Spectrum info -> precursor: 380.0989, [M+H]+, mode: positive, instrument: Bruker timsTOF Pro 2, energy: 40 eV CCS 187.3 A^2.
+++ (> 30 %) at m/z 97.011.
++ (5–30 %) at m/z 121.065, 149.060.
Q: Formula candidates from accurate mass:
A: C18H21NO4S2 (+1.1 ppm), C18H19ClFN3OS (-1.4 ppm), C11H24ClFN3O4PS (+4.9 ppm), C10H17F4N5O4S (-5.6 ppm); 138 CHNOPSFCl formulas within 10 ppm
Q: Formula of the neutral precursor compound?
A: C18H21NO4S2
Q: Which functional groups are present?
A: amide, sulfone, benzene ring, thiophene
Q: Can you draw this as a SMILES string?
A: CCOc1cccc(C(=O)N(Cc2cccs2)C2CCS(=O)(=O)C2)c1
